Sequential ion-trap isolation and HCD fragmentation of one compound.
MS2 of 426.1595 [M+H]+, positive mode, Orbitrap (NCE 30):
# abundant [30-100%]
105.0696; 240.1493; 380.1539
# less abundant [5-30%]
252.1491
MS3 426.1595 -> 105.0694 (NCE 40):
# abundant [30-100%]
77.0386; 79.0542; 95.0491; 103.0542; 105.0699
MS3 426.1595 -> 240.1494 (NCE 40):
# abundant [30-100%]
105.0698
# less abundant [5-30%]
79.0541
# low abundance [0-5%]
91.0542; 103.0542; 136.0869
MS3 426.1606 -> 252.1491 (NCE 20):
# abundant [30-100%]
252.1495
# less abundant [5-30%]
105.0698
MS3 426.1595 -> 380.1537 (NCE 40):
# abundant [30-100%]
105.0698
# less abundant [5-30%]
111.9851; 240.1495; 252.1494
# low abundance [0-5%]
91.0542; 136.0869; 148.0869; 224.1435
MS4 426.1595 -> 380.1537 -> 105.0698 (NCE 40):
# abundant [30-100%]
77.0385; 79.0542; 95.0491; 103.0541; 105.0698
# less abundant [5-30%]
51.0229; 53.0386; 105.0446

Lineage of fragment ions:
C21H24N5O3S+ -(C13H15N5O3S)-> C8H9+
C21H24N5O3S+ -(C6H6N2O3S)-> C15H18N3+
C21H24N5O3S+ -(CH2O2)-> C20H22N5OS+ -(C12H13N5OS)-> C8H9+
Which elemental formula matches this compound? C21H23N5O3S. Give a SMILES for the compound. O=C(c1cncs1)N1CCC(Cc2cn(CCc3ccccc3)nn2)(C(=O)O)CC1.
